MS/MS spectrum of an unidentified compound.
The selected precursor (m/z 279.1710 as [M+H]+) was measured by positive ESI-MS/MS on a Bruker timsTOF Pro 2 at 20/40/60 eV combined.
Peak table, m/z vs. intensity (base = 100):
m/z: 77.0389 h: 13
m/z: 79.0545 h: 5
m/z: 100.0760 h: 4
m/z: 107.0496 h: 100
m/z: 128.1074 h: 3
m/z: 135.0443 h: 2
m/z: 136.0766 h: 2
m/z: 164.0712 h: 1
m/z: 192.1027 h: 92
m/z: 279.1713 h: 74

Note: [M+H]+ assumed; M = 279.1710 - 1.0073 = 278.1637 Da.
13 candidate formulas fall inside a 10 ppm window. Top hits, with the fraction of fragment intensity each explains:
C15H22N2O3 +2.4 ppm, 99%
C9H23N6O2P +6.2 ppm, 47%
C8H19FN8O2 +8.0 ppm, 47%
C15H22N2O3 explains the most fragment signal, so it is taken as the formula (+2.4 ppm, 6 rings plus double bonds).
Explaining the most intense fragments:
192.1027 C11H14NO2+, loss of morpholine (C4H9NO)
107.0496 C7H7O+, loss of C8H16N2O2
100.0760 C5H10NO+, loss of C10H13NO2; methylene-morpholinium
79.0545 C6H7+, loss of C9H16N2O3
77.0389 C6H5+, loss of C9H18N2O3; phenyl
Fragment-to-structure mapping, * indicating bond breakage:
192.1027 *CCCNC(=O)Cc1cccc(O)c1
107.0496 *Cc1cccc(O)c1
100.0760 *CN1CCOCC1
79.0545 *c1cccc(*)c1
Compound: c1(O)cccc(CC(=O)NCCCN2CCOCC2)c1; Formula: C15H22N2O3
